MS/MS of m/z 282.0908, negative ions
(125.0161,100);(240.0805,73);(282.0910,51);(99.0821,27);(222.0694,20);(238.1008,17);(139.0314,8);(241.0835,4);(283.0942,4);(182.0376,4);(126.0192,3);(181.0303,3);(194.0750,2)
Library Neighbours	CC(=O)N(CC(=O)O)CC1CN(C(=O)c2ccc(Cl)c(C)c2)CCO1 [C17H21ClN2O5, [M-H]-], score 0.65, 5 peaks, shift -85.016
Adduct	[M-H]-
Candidate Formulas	C15H13F4N (-1.2 ppm), C14H18ClNO3 (+2.0 ppm), C13H18NO4P (+2.6 ppm), C17H14FNO2 (-9.8 ppm); 30 CHNOPSFCl formulas within 10 ppm
Formula	C14H18ClNO3
Smiles	O=C(O)C(C(C)C)N(Cc1ccc(Cl)cc1)C(C)=O
Instrument	Bruker timsTOF Pro 2
Collision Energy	20 eV
